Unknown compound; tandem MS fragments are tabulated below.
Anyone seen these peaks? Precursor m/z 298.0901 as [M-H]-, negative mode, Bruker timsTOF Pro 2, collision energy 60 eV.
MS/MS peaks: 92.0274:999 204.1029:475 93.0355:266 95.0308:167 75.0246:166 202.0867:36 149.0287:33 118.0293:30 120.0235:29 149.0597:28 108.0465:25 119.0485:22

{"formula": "C14H15F2NO4", "smiles": "O=C(O)C1CCN(C(=O)c2cccc(OC(F)F)c2)CC1"}
